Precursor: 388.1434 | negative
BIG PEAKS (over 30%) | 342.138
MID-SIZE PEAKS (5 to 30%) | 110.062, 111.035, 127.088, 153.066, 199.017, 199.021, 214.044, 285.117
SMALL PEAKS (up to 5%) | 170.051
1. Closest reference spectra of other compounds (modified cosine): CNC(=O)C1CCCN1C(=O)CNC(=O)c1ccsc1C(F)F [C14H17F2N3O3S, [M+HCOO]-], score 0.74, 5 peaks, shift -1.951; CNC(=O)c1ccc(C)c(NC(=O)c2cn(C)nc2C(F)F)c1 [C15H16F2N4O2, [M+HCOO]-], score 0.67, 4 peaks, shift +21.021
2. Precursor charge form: [M+HCOO]-
3. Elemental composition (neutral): C14H19F2N5O3
4. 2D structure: C(=O)(NCC(=O)N1CCCC1C(=O)NC)c1cc(C(F)F)n(C)n1
5. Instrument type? Bruker timsTOF Pro 2
6. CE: stepped 20/40/60 eV
7. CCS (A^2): 187.3
